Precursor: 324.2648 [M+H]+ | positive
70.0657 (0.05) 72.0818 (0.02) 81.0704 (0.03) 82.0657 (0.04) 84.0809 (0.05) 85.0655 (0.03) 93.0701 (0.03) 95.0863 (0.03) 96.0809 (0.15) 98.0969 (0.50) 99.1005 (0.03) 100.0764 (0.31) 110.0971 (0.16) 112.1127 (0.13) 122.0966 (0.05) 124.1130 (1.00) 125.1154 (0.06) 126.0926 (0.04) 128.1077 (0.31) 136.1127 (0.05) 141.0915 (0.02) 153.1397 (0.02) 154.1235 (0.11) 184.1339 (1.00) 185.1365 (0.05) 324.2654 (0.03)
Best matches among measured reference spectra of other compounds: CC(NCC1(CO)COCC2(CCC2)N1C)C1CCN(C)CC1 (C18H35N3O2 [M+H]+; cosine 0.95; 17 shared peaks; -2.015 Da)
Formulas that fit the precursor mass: C18H33N3O2 (+0.8 ppm), C11H33N9S (-1.4 ppm), C15H34FN3O3 (-2.8 ppm), C13H34ClN7 (+3.4 ppm), C14H29N9 (+9.1 ppm); 7 CHNOPSFCl formulas within 10 ppm
Determine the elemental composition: C18H33N3O2
Do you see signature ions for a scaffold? 100.0764 = methylene-morpholinium, 70.0657 = pyrrolinium (proline/pyrrolidine immonium)
Structural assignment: CN1C2(CCC2)COCC1(CO)CNC1CCN2CCCC2C1
Which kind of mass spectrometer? Bruker timsTOF Pro 2
Collision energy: 40 eV
Collision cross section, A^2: 177.9
